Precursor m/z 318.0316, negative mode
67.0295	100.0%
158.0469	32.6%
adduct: [M-H]-
candidate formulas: C14H11Cl2N5 (-0.9 ppm), C10H3F2N9O2 (+3.4 ppm), C12H15ClNO5P (+3.9 ppm); 43 CHNOPSFCl formulas within 5 ppm
formula: C14H11Cl2N5
fragments: 158.0469 C7H4N5-, 67.0295 C3H3N2-
smiles: Clc1ccc(CNc2cc(-n3ccnc3)ncn2)c(Cl)c1
instrument: Orbitrap ID-X
collision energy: NCE 60%
